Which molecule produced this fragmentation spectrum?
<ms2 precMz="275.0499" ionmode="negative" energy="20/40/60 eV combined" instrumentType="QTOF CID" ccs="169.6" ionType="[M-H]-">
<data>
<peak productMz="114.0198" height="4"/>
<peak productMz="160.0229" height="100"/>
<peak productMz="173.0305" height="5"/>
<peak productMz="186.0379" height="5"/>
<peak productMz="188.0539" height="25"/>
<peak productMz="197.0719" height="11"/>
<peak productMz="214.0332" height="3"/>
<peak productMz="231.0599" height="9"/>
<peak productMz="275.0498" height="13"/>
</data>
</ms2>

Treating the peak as [M-H]- leaves a neutral of 275.0499 + 1.0073 = 276.0572 Da.
With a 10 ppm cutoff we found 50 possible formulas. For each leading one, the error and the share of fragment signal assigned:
C7H11F3N2O6 +0.9 ppm, 93%
C13H12N2O3S +1.1 ppm, 100%
C11H14F2N2S2 +1.9 ppm, 83%
C6H15ClFN4O3P +6.3 ppm, 70%
Record: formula C13H12N2O3S; mass accuracy +1.1 ppm; RDBE 9; chosen by fragment support.
Going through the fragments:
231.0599 C12H11N2OS-, loss of carbon dioxide (CO2)
214.0332 C12H8NOS-, loss of CH3NO2
160.0229 C9H6NS-, loss of C4H5NO3
114.0198 C4H4NO3-, loss of C9H7NS
The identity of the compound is CC(NC(=O)c1ccc(-c2cccnc2)s1)C(=O)O, formula C13H12N2O3S.
